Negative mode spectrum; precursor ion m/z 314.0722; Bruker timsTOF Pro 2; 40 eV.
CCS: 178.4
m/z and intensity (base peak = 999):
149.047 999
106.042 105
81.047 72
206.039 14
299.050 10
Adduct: [M-H]-
Neutral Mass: 315.0790
Formula: C14H13N5O2S
Rdbe: 11
Groups: amide; methoxy; benzene ring; pyrazole
Smiles: n1c(-c2ccc(OC)cc2)nsc1NC(=O)c1cnn(C)c1
